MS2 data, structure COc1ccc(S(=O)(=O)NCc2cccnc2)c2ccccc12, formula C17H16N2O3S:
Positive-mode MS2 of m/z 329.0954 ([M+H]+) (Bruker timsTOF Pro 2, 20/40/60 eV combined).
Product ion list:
mz,intensity
79.0416,32
80.0492,14
107.0606,52
113.1077,3
157.0652,12
173.0604,13
221.0278,3
329.0959,100
